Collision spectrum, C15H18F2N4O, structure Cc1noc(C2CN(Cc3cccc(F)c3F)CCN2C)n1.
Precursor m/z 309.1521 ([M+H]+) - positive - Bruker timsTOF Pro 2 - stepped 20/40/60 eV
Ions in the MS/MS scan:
#Mass,Relative,ion
225.121,100,C12H15F2N2+
182.078,14,C10H10F2N+
127.036,55,C7H5F2+
101.020,2,
98.084,7,C5H10N2+
70.066,5,C4H8N+
CCS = 170.9
